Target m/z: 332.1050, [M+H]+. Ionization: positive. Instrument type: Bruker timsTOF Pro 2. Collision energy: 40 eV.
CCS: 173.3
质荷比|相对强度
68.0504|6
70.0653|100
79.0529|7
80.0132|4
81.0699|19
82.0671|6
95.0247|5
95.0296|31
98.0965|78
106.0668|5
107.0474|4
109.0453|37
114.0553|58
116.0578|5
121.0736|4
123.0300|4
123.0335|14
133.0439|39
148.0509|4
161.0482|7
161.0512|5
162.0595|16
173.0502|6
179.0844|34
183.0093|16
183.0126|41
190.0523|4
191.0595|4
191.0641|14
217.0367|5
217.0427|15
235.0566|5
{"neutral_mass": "331.0968", "candidate_formulas": "C9H11F6N7 (-0.9 ppm), C17H18NO4P (+1.1 ppm), C16H14FN3O4 (+2.7 ppm), C14H16F3N3OS (+3.3 ppm), C14H11F2N7O (-4.8 ppm); 70 CHNOPSFCl formulas within 10 ppm", "formula": "C16H14FN3O4", "precursor_ion": "C16H15FN3O4+", "rdbe": "11", "smiles": "c1cc(=O)n(-c2ccc(F)cc2)nc1C(=O)N1CCCC1C(=O)O", "name": "1-[1-(4-fluorophenyl)-6-oxo-1,6-dihydropyridazine-3-carbonyl]pyrrolidine-2-carboxylic acid"}
